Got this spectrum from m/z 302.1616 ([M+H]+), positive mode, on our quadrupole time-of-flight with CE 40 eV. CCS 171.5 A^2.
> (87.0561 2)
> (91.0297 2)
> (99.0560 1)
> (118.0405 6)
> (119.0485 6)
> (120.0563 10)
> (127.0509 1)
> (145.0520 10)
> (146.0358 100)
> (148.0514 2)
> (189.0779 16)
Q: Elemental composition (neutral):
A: C15H19N5O2
Q: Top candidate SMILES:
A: CC(C)CC1C(=O)NCCN1C(=O)c1cnc2cccnn12
